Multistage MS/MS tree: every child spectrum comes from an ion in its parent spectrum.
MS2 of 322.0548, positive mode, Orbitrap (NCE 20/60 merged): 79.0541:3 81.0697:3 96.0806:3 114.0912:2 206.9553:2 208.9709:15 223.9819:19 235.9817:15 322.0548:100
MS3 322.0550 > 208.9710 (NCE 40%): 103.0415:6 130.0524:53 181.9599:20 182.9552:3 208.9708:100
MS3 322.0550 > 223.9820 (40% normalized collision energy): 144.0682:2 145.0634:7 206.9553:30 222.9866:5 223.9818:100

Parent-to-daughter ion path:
C14H17BrN3O+ -(C6H11NO)-> C8H6BrN2+
C14H17BrN3O+ -(C6H10O)-> C8H7BrN3+
{"adduct": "[M+H]+", "formula": "C14H16BrN3O", "smiles": "C1CCC(CO)CN1c1ncnc2ccc(Br)cc12"}
